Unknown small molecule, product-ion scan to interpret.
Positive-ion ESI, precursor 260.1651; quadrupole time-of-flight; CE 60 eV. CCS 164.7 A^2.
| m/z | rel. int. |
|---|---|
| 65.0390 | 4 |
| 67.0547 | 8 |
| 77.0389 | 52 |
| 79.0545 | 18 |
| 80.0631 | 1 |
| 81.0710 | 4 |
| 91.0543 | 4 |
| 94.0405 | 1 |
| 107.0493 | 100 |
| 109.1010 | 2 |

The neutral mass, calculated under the [M+H-H2O]+ assumption, is 260.1651 + 17.0033 = 277.1684 Da.
Note: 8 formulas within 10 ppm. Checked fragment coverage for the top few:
C9H23N7OS -0.3 ppm, 100%
C16H23NO3 +2.1 ppm, 100%
C11H24ClN5O +5.2 ppm, 71%
C10H24N5O2P +5.9 ppm, 100%
C9H20FN7O2 +7.7 ppm, 100%
Tied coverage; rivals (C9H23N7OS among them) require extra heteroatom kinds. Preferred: C16H23NO3, +2.1 ppm, RDBE 6.
Breaking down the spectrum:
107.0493 C7H7O+, loss of C9H15NO
81.0710 C6H9+, loss of C10H13NO2
79.0545 C6H7+, loss of C10H15NO2
77.0389 C6H5+, loss of C10H17NO2; phenyl
67.0547 C5H7+, loss of C11H15NO2
Compound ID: N-(2-cyclopentyl-2-hydroxypropyl)-2-(3-hydroxyphenyl)acetamide; molecular formula C16H23NO3; SMILES CC(O)(CNC(=O)Cc1cccc(O)c1)C1CCCC1
